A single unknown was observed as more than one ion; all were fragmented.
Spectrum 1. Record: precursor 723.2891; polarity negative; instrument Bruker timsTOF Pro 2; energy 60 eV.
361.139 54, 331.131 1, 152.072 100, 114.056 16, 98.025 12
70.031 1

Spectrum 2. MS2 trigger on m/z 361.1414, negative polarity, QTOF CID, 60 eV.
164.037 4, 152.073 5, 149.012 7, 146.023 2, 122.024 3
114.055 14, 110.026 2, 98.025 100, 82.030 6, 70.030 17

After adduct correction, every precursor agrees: 362.1482 from 723.2891 as [2M-H]-; 362.1487 from 361.1414 as [M-H]-.
Formula	C18H22N2O6
Fragments	from the [2M-H]- precursor, 361.139 C18H21N2O6-; 152.072 C8H10NO2-; 114.056 C5H8NO2-; 98.025 C4H4NO2-
Smiles	COc1ccc(N2CC(C(=O)N3CCC(C(=O)O)C3)CC2=O)cc1OC
Name	1-[1-(3,4-dimethoxyphenyl)-5-oxopyrrolidine-3-carbonyl]pyrrolidine-3-carboxylic acid
